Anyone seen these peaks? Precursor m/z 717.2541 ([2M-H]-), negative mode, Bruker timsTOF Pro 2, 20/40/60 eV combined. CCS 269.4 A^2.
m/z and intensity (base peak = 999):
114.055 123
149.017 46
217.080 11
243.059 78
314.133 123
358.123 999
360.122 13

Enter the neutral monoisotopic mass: 359.1304. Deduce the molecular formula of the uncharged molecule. C18H21N3O3S. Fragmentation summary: 358.123 C18H20N3O3S-; 314.133 C17H20N3OS-; 149.017 C7H5N2S-; 114.055 C5H8NO2-. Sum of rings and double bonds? 10. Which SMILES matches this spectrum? O=C(O)C1CCCN1C(=O)C1CCN(c2nc3ccccc3s2)CC1.
